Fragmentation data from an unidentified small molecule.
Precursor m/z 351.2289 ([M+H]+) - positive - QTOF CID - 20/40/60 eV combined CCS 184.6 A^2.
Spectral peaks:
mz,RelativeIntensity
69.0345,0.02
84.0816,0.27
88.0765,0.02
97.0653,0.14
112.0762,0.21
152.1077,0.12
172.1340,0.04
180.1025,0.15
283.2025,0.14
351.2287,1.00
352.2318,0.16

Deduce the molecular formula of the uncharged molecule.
C19H30N2O4
Translate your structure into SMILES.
CC1CN(C(=O)C2CCCN(C(=O)C3CC3)C2)CC2(CCCOC2)O1
